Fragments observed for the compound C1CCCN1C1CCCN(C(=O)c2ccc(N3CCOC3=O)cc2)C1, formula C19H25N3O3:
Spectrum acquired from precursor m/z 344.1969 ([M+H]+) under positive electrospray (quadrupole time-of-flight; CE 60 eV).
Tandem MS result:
strong (>30%): 91.055 117.058 118.065 146.061 190.051
medium (5-30%): 116.051
weak (<5%): 77.039 90.047 92.050
